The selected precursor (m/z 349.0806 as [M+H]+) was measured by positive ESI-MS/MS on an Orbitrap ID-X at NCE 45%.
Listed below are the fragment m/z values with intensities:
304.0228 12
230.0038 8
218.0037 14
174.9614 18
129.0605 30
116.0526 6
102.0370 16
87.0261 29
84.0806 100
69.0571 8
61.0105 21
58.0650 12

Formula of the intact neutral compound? C14H21ClN2O2S2
Structure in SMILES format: CN(C)CC1CSCCCN1S(=O)(=O)c1cccc(Cl)c1
